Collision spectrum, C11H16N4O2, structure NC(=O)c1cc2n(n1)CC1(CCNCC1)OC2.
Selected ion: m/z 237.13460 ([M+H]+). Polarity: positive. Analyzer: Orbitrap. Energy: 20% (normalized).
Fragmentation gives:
Mass = 94.06507, 96.08070, 208.10838, 219.12444, 220.10849, 237.13487
Int. = 6, 31, 19, 10, 6, 100
label = C6H8N+, C6H10N+, C10H14N3O2+, C11H15N4O+, C11H14N3O2+, C11H17N4O2+
